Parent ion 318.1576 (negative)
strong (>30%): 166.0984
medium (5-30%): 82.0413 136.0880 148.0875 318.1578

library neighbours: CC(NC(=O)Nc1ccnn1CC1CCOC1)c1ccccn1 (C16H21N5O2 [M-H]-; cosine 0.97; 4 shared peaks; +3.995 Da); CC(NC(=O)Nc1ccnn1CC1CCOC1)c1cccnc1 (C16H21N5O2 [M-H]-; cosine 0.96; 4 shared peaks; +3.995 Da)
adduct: [M-H]-
neutral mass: 319.1644
formula: C15H21N5O3
smiles: n1oc(C)c(CNC(=O)Nc2ccnn2CC2CCOC2)c1C
instrument: Bruker timsTOF Pro 2
collision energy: 20 eV
ccs: 179.7
